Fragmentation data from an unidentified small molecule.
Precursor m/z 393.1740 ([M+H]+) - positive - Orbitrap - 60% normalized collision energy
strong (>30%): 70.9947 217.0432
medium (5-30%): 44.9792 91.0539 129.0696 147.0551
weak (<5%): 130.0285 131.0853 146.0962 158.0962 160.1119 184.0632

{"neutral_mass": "392.1671", "precursor_ion": "C22H25N4OS+", "diagnostic_ions": "91.0539 = benzyl/tropylium", "formula": "C22H24N4OS", "smiles": "NCC1CN(Cc2csc(-c3ccc(C(N)=O)cc3)n2)CC1c1ccccc1"}
